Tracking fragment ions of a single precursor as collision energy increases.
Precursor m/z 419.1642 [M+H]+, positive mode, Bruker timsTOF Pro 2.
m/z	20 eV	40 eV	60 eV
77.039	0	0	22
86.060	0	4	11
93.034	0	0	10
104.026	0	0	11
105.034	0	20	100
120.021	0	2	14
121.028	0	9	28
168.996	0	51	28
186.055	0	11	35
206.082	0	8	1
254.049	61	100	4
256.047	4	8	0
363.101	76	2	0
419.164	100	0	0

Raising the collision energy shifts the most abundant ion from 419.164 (C21H27N2O5S+) to 105.034 (C7H5O+).
fragments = 363.101 C17H19N2O5S+; 254.049 C11H12NO4S+; 168.996 C7H5O3S+; 121.028 C7H5O2+; 120.021 C7H4O2+; 105.034 C7H5O+; 104.026 C7H4O+; 86.060 C4H8NO+
formula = C21H26N2O5S
smiles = CC(C)(C)c1ccc(O)c(NC(=O)c2cccc(S(=O)(=O)N3CCOCC3)c2)c1
